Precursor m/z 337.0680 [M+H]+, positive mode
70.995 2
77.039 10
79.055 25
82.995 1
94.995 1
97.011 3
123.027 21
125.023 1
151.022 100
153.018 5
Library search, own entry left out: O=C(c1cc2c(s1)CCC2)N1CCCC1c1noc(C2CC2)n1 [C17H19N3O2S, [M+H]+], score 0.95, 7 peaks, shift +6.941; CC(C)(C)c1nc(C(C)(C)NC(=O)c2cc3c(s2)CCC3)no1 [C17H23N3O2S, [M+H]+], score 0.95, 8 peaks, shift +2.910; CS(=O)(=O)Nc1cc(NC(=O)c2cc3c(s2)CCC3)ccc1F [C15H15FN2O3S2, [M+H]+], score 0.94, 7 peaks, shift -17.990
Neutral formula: C15H16N2O3S2
Which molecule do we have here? N-(2-methanesulfonamidophenyl)-4H,5H,6H-cyclopenta[b]thiophene-2-carboxamide
Predicted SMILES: CS(=O)(=O)Nc1ccccc1NC(=O)c1cc2c(s1)CCC2
Instrument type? Bruker timsTOF Pro 2
Which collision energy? 60 eV
Collision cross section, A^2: 175.3
